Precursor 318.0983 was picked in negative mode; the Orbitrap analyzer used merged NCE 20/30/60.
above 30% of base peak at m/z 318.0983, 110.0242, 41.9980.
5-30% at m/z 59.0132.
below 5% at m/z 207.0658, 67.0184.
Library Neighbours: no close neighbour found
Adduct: [M-H]-
Neutral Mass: 319.1056
Candidate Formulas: C16H17NO6 (0.0 ppm), C12H14ClN9 (-1.5 ppm), C14H17ClF3N3 (-2.3 ppm), C11H18ClN5O4 (+2.6 ppm); 27 CHNOPSFCl formulas within 5 ppm
Formula: C16H17NO6
Fragments: 110.0242 C5H4NO2-, 59.0132 C2H3O2-, 41.9980 CNO-
Smiles: N(C(=O)c1ccco1)C(CC(=O)O)c1ccc(OC)c(OC)c1
